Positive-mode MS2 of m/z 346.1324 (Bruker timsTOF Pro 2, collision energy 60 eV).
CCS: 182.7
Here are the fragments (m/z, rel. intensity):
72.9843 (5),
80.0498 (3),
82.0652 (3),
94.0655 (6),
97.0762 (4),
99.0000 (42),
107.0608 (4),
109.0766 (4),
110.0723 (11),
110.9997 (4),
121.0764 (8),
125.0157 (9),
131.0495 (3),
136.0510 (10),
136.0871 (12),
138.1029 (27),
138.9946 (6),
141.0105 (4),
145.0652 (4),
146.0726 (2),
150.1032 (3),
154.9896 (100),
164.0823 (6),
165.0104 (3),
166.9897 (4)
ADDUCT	[M+H]+
FORMULA	C18H20ClN3O2
SMILES	Cn1nc2c(c1NC(=O)c1c(Cl)cccc1OCC1CC1)CCC2
NAME	2-chloro-6-(cyclopropylmethoxy)-N-{2-methyl-2H,4H,5H,6H-cyclopenta[c]pyrazol-3-yl}benzamide
